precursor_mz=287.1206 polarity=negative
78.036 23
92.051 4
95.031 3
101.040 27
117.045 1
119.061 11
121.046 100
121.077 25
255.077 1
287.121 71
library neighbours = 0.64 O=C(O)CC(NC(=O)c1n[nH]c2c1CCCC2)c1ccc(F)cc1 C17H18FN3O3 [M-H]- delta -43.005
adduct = [M-H]-
neutral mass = 288.1274
candidate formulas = C16H17FN2O2 (+1.6 ppm), C11H20N4O3S (+7.9 ppm), C10H22ClFN2O4 (+9.2 ppm); 26 CHNOPSFCl formulas within 10 ppm
formula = C16H17FN2O2
precursor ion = C16H16FN2O2-
fragments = 121.077 C7H9N2-, 121.046 C8H6F-, 119.061 C7H7N2-, 101.040 C8H5-
smiles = O=C(O)c1cccnc1CN(C)CCc1ccc(F)cc1
name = 2-({[2-(4-fluorophenyl)ethyl](methyl)amino}methyl)pyridine-3-carboxylic acid
instrument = Bruker timsTOF Pro 2
collision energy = stepped 20/40/60 eV
ccs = 166.4
